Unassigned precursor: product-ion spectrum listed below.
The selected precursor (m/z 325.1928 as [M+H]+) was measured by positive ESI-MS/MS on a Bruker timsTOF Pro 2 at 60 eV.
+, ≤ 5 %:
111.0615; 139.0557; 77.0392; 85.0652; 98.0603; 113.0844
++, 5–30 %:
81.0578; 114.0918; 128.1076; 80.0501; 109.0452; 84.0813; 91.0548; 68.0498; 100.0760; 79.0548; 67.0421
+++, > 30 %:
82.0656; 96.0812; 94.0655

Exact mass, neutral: 324.1849
Can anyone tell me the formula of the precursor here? C17H26FN2O3+
Major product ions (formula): 128.1076 C7H14NO+; 114.0918 C6H12NO+; 109.0452 C7H6F+; 96.0812 C6H10N+; 94.0655 C6H8N+; 84.0813 C5H10N+; 82.0656 C5H8N+; 81.0578 C5H7N+
Identify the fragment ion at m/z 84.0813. C5H10N+
Assign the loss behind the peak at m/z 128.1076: C10H12FNO2
Are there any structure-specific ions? 109.0452 = fluorobenzyl
Which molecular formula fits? C17H25FN2O3
How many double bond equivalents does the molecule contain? 6
What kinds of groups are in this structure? amide, methoxy, tertiary amine, benzene ring, pyrrolidine, aryl fluoride
Which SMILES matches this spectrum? COC1CC(CN(C)C(=O)COc2cc(C)ccc2F)N(C)C1
Give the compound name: 2-(2-fluoro-5-methylphenoxy)-N-{[(2S,4S)-4-methoxy-1-methylpyrrolidin-2-yl]methyl}-N-methylacetamide
